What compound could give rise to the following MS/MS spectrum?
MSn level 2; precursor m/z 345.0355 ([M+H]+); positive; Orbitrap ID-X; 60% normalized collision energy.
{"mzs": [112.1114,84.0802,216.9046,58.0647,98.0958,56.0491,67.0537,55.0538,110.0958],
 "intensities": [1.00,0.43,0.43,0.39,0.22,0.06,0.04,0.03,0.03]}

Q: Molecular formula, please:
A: C14H18BrClN2O
Q: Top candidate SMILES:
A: CCN1CCCC1CNC(=O)c1cc(Br)ccc1Cl
